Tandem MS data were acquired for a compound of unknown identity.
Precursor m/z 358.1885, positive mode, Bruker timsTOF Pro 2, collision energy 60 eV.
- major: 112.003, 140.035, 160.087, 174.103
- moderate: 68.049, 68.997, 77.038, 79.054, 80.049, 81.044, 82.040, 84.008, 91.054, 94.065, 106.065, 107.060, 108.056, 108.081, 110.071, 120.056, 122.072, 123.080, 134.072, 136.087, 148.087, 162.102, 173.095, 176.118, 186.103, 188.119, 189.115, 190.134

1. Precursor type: [M+H]+
2. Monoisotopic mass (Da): 357.1801
3. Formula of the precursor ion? C18H24N5O3+
4. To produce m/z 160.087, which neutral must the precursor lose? C9H14N2O3
5. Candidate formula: C18H23N5O3
6. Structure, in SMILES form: CCOc1cc(C(=O)N2CC(c3nc(C4CC4)n[nH]3)C(C3CC3)C2)on1
